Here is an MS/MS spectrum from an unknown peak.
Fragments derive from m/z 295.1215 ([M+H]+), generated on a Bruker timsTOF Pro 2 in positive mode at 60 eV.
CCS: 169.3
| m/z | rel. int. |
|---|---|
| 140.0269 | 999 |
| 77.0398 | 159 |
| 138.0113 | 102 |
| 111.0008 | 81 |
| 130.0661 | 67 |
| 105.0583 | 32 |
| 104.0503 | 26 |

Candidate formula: C15H19ClN2O2. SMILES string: CCCCC(=O)NC1CCN(c2ccccc2Cl)C1=O.
